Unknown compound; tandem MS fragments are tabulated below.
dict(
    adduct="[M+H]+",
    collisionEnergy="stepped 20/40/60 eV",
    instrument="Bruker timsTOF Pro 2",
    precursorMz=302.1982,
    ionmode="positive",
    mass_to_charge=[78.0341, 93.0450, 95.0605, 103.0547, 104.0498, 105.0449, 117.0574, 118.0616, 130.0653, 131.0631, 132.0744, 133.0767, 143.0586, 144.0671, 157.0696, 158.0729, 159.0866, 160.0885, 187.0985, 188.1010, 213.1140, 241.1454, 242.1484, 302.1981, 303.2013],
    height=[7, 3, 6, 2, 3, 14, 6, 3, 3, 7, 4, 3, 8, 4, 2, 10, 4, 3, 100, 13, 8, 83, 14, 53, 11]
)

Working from [M+H]+: M = 302.1982 - 1.0073 = 301.1909 Da.
The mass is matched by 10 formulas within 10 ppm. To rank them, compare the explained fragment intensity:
C16H23N5O +2.2 ppm, 79%
C14H28N3O2P -3.3 ppm, 73%
C15H28ClN3O -3.9 ppm, 67%
C15H27NO5 +6.6 ppm, 64%
C13H24FN5O2 -1.6 ppm, 42%
Consensus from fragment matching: C16H23N5O (+2.2 ppm error, RDBE 8).
Breaking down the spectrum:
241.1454 C14H17N4+, loss of C2H7NO
213.1140 C12H13N4+, loss of C4H11NO
187.0985 C10H11N4+, loss of C6H13NO
158.0729 C9H8N3+, loss of C7H16N2O
105.0449 C6H5N2+, loss of C10H19N3O
95.0605 C5H7N2+, loss of C11H17N3O
78.0341 C5H4N+, loss of C11H20N4O
Taken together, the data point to Cc1cnn(-c2cccc(N3CCC(NCCO)CC3)n2)c1 (C16H23N5O).
